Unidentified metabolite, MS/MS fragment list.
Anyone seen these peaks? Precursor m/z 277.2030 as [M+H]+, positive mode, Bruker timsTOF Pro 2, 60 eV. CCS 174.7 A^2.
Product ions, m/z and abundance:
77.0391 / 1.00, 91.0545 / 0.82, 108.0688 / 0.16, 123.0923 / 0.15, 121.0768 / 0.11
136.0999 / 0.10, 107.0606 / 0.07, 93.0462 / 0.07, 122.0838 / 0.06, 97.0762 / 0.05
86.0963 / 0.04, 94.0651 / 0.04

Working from [M+H]+: M = 277.2030 - 1.0073 = 276.1957 Da.
A 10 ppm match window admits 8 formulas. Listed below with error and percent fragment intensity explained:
C12H25FN4O2 -1.6 ppm, 6%
C15H24N4O +2.6 ppm, 97%
C13H29N2O2P -3.4 ppm, 6%
C8H21FN10 +8.2 ppm, 22%
Fragment-based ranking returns C15H24N4O; error = +2.6 ppm, RDBE = 6.
So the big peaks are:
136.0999 C8H12N2+, loss of C7H13N2O
123.0923 C7H11N2+, loss of C8H14N2O
122.0838 C7H10N2+, loss of C8H15N2O
121.0768 C7H9N2+, loss of C8H16N2O
108.0688 C6H8N2+, loss of C9H17N2O
107.0606 C6H7N2+, loss of C9H18N2O
93.0462 C5H5N2+, loss of C10H20N2O
Fragment-to-structure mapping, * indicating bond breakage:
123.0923 *c1cc(CC)nnc1C
122.0838 *c1cc(CC)nnc1C
121.0768 *c1cc(CC)nnc1C
93.0462 *c1cc(*)c(C)nn1
The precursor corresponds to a C15H24N4O species with structure CCc1cc(C(=O)N2CC(C)N(C)C(C)C2)c(C)nn1.
